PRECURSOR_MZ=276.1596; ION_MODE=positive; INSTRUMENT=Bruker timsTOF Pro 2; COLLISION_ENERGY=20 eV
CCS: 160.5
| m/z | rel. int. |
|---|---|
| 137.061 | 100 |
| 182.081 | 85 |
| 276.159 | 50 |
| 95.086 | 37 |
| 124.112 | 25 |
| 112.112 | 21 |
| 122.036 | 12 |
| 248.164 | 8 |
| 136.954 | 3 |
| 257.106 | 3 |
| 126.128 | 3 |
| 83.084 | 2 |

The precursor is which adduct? [M+H-H2O]+. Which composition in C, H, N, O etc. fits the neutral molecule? C16H23NO4. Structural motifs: amide, alcohol, methoxy, benzene ring. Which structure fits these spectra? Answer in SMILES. O(C)c1ccccc1OCC(=O)NC1CCCC1(C)CO.
